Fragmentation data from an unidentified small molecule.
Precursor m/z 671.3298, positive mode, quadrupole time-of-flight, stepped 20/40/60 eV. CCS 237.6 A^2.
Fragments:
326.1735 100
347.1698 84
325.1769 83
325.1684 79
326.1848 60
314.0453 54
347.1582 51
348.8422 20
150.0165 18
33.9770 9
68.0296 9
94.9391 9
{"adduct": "[2M+Na]+", "formula": "C17H20N6O", "smiles": "c1(C#N)cc(C(=O)N(C)CC2CCCN2c2cccnn2)n(C)c1"}
